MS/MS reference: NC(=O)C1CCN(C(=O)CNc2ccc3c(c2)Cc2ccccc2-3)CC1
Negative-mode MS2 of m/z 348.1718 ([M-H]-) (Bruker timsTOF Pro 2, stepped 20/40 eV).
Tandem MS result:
strong (>30%): 302.0360 348.1718 [C21H22N3O2-]
medium (5-30%): 102.0552 127.0856 237.1047 [C15H13N2O-]
weak (<5%): 179.0720 180.0823 [C13H10N-] 221.0819 303.0340
Ion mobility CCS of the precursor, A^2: 177.4
